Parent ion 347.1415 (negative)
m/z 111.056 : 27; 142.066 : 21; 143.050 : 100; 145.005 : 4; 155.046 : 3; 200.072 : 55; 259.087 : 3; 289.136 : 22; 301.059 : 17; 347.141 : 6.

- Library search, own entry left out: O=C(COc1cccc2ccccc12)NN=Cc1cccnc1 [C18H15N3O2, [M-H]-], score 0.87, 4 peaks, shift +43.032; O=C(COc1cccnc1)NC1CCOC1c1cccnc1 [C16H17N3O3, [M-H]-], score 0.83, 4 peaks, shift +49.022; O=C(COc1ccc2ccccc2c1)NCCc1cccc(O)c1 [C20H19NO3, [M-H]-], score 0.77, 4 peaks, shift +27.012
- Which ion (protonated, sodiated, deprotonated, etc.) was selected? [M-H]-
- What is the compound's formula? C21H20N2O3
- Functional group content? amide, benzene ring
- Any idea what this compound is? N'-(3-ethoxybenzylidene)-2-(2-naphthyloxy)acetohydrazide
- Tentative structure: CCOc1cccc(C=NNC(=O)COc2ccc3ccccc3c2)c1
- Which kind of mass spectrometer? Orbitrap ID-X
- Collision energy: stepped or merged NCE 20/30/60
